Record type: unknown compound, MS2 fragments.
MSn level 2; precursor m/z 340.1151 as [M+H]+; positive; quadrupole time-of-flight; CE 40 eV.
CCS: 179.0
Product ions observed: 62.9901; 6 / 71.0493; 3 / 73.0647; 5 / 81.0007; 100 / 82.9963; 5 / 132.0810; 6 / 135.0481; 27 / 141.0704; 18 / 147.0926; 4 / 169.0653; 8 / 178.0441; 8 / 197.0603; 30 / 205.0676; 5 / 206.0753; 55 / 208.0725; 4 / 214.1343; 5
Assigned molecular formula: C15H21N3O2S2. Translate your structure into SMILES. CCc1ccc(-c2nnc(SCC(C)CS(C)(=O)=O)[nH]2)cc1. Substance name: 3-(4-ethylphenyl)-5-[(3-methanesulfonyl-2-methylpropyl)sulfanyl]-4H-1,2,4-triazole.
